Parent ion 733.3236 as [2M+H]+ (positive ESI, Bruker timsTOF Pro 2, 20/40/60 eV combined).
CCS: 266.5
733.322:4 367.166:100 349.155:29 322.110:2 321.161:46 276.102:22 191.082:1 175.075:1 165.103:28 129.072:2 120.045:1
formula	C21H22N2O4
smiles	CN(C)C(=O)c1cccc(NC(=O)CC2(C(=O)O)Cc3ccccc3C2)c1
